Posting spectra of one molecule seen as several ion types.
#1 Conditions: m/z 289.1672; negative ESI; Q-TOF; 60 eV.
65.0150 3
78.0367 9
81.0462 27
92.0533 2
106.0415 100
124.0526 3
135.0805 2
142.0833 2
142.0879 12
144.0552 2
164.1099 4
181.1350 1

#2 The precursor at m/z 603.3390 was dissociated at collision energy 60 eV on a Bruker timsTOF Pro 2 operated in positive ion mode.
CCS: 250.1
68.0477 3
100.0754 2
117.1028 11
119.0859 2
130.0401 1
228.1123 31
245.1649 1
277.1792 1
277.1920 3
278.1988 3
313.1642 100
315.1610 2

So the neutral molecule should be 290.1745 from 289.1672 as [M-H]-, 290.1749 from 603.3390 as [2M+Na]+.
Empirical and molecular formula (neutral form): C15H22N4O2
Exercise: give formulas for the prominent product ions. from the [M-H]- precursor, 164.1099 C10H14NO-, 106.0415 C5H4N3-, 81.0462 C4H5N2-, 78.0367 C5H4N-
What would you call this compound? 3-methyl-N-{1-[(prop-2-en-1-yl)carbamoyl]cyclohexyl}-1H-pyrazole-5-carboxamide
Write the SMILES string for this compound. O=C(NC1(C(=O)NCC=C)CCCCC1)c1cc(C)n[nH]1
